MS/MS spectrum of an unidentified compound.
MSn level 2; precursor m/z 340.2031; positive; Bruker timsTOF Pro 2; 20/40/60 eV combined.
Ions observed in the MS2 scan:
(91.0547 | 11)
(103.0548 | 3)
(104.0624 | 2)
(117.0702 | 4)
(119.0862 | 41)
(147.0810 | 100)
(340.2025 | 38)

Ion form [M+H]+; neutral M computed as 340.2031 - 1.0073 = 339.1958.
Taking C20H25N3O2 from the 28 candidates at 10 ppm (+3.4 ppm error, RDBE 10).
Main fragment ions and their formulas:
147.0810 C10H11O+, loss of C10H15N3O
119.0862 C9H11+, loss of C11H15N3O2
117.0702 C9H9+, loss of C11H17N3O2
Substructure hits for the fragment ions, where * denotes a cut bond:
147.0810 *C(=O)c1c(C)cc(C)cc1C
119.0862 *c1c(C)cc(C)cc1C
117.0702 *c1c(C)cc(C)cc1C
Confirmed: Cc1cc(C)c(C(=O)NCc2cccc(N3CCOCC3)n2)c(C)c1 (C20H25N3O2).
